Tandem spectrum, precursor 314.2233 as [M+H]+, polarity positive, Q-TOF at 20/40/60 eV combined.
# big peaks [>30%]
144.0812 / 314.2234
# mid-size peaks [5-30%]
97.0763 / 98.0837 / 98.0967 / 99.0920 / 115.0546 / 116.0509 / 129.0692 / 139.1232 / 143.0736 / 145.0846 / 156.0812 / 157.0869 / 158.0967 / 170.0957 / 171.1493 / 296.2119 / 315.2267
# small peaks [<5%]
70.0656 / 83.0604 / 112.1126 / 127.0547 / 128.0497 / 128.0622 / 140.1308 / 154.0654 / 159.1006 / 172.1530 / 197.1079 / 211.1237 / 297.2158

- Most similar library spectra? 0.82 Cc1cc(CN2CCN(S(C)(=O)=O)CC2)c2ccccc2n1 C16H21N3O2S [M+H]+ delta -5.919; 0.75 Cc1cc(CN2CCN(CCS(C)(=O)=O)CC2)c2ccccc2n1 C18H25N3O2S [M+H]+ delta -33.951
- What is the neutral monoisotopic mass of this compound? 313.2154
- Suggest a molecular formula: C19H27N3O
- Assign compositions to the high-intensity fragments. 171.1493 C9H19N2O+, 158.0967 C11H12N+, 156.0812 C11H10N+, 144.0812 C10H10N+, 97.0763 C5H9N2+
- What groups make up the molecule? alcohol, tertiary amine, benzene ring, pyridine, piperazine
- Which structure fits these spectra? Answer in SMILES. Cc1cc(CN2CCN(CC(C)(C)O)CC2)c2ccccc2n1
